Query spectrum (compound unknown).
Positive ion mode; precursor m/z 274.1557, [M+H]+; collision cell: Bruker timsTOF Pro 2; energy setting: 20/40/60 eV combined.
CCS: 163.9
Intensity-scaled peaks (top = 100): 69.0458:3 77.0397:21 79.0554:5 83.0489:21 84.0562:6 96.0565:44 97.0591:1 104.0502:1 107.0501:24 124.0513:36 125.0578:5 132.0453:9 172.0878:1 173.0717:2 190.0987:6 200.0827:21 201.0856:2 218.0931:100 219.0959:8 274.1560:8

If [M+H]+ is correct, the neutral compound is 274.1557 - 1.0073 = 273.1484 Da.
formula_candidates=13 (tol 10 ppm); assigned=C15H19N3O2; error=+2.6 ppm; rdbe=8
Fragment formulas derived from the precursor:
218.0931 C11H12N3O2+, loss of C4H8
200.0827 C11H10N3O+, loss of C4H10O
132.0453 C8H6NO+, loss of C7H14N2O
124.0513 C5H6N3O+, loss of C10H14O
107.0501 C7H7O+, loss of C8H13N3O
96.0565 C4H6N3+, loss of C11H14O2
77.0397 C6H5+, loss of C9H15N3O2; phenyl
Substructures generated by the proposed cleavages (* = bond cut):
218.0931 *n1nccc1NC(=O)COc1ccccc1
124.0513 *CC(=O)Nc1ccnn1*
107.0501 *COc1ccccc1
77.0397 *c1ccccc1
The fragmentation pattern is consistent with CCC(C)n1nccc1NC(=O)COc1ccccc1, formula C15H19N3O2.
